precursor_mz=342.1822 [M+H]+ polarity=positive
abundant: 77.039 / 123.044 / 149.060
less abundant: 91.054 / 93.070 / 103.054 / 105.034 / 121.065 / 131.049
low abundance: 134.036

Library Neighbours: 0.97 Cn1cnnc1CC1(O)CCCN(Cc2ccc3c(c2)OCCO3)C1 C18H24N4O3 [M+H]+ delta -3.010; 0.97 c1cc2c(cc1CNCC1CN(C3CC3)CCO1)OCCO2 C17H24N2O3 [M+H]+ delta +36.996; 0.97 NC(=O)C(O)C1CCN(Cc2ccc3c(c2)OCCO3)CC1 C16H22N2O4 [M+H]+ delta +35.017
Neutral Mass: 341.1739
Candidate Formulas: C11H25ClFN7O2 (+2.0 ppm), C19H23N3O3 (+2.9 ppm), C17H25F2N3S (+3.5 ppm), C19H23F4N (-5.1 ppm), C14H29F2N3S2 (-6.4 ppm); 41 CHNOPSFCl formulas within 10 ppm
Formula: C19H23N3O3
Groups: lactam; benzene ring; pyrazole
Smiles: Cc1nn(Cc2ccc3c(c2)OCCO3)c(C)c1C1CCCC(=O)N1
Instrument: Bruker timsTOF Pro 2
Collision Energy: 60 eV
Ccs: 189.1
